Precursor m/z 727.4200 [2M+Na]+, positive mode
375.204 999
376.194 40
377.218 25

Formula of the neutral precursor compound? C22H28N2O2
Give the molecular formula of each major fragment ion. 375.204 C22H28N2NaO2+
MS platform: Bruker timsTOF Pro 2
Energy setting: 20 eV
CCS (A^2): 277.1
